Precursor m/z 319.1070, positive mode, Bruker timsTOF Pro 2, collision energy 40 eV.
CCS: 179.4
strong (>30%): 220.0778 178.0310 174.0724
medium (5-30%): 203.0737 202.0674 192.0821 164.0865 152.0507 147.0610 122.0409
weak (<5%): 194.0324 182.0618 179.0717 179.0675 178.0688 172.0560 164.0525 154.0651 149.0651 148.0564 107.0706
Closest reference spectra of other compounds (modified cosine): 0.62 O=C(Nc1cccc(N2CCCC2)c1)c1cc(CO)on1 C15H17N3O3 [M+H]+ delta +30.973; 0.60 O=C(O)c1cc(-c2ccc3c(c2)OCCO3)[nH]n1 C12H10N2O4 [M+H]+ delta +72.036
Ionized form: [M+H]+
Formulas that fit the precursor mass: C15H18F3O2P (+0.2 ppm), C11H24ClO6P (-0.6 ppm), C14H14F4N2O2 (+1.8 ppm), C12H11FN8O2 (+2.6 ppm), C10H16FN6O3P (-2.6 ppm); 66 CHNOPSFCl formulas within 10 ppm
Determine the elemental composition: C14H14F4N2O2
Top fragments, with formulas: 220.0778 C12H11FNO2+; 178.0310 C9H5FNO2+; 152.0507 C8H7FNO+
Proposed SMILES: Cc1c(F)cc(C(=O)NCC(F)(F)F)cc1NC(=O)C1CC1
